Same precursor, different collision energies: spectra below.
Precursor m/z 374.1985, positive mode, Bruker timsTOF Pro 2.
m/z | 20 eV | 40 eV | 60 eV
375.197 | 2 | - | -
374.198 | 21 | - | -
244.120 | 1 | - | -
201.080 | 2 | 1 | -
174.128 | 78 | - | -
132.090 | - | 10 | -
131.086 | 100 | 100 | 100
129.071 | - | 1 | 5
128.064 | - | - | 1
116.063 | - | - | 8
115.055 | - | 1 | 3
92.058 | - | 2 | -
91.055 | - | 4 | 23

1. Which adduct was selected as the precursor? [M+H]+
2. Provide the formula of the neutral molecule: C22H23N5O
3. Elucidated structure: CN(Cc1nnc2n(C)c(=O)c3ccccc3n12)C1CCCc2ccccc21
